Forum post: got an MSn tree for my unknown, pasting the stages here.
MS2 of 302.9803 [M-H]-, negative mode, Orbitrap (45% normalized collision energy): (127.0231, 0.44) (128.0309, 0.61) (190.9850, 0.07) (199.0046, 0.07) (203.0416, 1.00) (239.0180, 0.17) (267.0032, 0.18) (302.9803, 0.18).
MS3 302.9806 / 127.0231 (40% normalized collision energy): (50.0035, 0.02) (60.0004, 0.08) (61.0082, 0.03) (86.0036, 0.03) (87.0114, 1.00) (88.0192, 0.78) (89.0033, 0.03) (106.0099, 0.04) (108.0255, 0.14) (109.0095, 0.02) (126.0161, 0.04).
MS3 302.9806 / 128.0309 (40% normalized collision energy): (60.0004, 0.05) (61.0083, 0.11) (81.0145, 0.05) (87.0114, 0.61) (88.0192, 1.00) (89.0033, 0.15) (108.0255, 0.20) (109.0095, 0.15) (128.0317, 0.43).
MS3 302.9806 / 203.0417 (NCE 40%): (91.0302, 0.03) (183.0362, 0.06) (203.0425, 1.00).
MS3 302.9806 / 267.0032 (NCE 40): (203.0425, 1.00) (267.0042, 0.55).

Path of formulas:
C11H6ClF2N2O2S-, minus C5H3ClNO2S gives C6H3F2N-
C11H6ClF2N2O2S-, minus C5H2ClNO2S gives C6H4F2N-
C11H6ClF2N2O2S-, minus ClH gives C11H5F2N2O2S-
{"formula": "C11H7ClF2N2O2S", "smiles": "c1ccc(S(=O)(=O)Nc2ccc(F)c(F)c2)c(Cl)n1", "name": "2-chloro-N-(3,4-difluorophenyl)-3-pyridinesulfonamide"}
